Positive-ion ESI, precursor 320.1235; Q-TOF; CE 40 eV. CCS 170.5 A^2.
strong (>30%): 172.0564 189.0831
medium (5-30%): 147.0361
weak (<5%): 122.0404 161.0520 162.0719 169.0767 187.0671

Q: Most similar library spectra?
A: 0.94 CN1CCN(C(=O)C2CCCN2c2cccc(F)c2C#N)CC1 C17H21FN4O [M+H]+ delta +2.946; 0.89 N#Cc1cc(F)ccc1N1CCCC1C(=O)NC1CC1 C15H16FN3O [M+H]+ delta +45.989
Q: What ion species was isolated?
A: [M+H]+
Q: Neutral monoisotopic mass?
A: 319.1155
Q: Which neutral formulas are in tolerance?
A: C16H18FN3OS (+2.4 ppm), C21H15F2N (-3.2 ppm), C11H13N9O3 (+6.5 ppm), C13H14FN7O2 (-9.6 ppm); 48 CHNOPSFCl formulas within 10 ppm
Q: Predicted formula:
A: C16H18FN3OS
Q: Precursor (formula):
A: C16H19FN3OS+
Q: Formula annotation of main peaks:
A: 189.0831 C11H10FN2+, 172.0564 C11H7FN+, 147.0361 C8H4FN2+
Q: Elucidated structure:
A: C1CCC(C(=O)N2CCSCC2)N1c1cccc(F)c1C#N
Q: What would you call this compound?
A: 2-fluoro-6-[2-(thiomorpholine-4-carbonyl)pyrrolidin-1-yl]benzonitrile
